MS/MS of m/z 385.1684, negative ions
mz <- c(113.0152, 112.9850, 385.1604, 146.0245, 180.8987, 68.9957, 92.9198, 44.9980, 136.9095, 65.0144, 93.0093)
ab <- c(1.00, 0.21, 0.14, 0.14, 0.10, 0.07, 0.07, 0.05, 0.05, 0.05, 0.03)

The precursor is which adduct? [M-H]-
Which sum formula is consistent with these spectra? C20H23FN4O3
Annotated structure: C12CCCC1(COc1ncc(F)cn1)CN(C(=O)Nc1cccc(OC)c1)C2
Instrument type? Orbitrap ID-X
Collision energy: NCE 20/30/60 merged
